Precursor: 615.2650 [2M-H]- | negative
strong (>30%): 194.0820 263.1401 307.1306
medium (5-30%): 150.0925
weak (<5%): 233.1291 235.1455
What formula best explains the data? C15H20N2O5
Give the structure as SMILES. C(=O)(c1cc(O)nc(CC(C)C)c1)N1CCOCC1C(=O)O
Instrument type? Bruker timsTOF Pro 2
Which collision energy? 40 eV
Collision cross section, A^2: 234.4
